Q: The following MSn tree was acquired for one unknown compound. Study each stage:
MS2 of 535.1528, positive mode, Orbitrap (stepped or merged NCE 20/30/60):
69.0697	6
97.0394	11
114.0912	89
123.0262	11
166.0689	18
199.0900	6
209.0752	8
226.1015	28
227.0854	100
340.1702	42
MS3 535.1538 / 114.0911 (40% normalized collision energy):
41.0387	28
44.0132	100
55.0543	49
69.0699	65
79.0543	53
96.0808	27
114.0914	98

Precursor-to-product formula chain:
C20H31N4O9S2+, minus C14H19N3O8S2 gives C6H12NO+
Q: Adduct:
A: [M+H]+
Q: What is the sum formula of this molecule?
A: C20H30N4O9S2
Q: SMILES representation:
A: C(CCCC(=O)NCCCCCC(=O)ON1C(=O)CC(S(=O)(=O)O)C1=O)C1SCC2NC(=O)NC21
Q: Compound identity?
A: Sulfo-nhs-LC-biotin
